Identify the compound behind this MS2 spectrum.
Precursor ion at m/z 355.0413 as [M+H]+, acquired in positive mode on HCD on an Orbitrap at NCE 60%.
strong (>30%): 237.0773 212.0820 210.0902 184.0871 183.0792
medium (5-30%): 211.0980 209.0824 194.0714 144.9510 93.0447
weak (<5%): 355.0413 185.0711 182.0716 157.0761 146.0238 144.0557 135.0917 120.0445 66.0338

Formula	C17H11ClN4OS
Name	4-chloro-N-(4-{3H-imidazo[4,5-c]pyridin-2-yl}phenyl)thiophene-2-carboxamide
Smiles	c12cnccc1nc(-c1ccc(NC(=O)c3cc(Cl)cs3)cc1)[nH]2
